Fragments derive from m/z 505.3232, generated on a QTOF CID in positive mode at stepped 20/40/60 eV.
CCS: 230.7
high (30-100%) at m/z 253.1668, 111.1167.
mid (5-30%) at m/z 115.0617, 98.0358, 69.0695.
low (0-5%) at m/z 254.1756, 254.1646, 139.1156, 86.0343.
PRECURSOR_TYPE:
[2M+H]+
Theoretical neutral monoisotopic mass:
252.1586
Give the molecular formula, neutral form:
C12H20N4O2
What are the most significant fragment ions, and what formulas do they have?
253.1668 C12H21N4O2+, 115.0617 C3H7N4O+, 111.1167 C8H15+, 98.0358 C3H4N3O+, 69.0695 C5H9+
In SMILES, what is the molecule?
n1nc(CNC(=O)C2(C)CCCCCC2)oc1N
